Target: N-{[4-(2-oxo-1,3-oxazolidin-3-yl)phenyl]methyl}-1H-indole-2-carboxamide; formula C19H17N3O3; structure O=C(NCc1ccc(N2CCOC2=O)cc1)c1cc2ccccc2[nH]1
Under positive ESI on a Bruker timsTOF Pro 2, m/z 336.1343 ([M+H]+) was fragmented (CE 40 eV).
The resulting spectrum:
strong (>30%): 132.0817 176.0706
medium (5-30%): 90.0462 117.0581 130.0660 144.0452
weak (<5%): 105.0700 116.0504 131.0728 164.0736
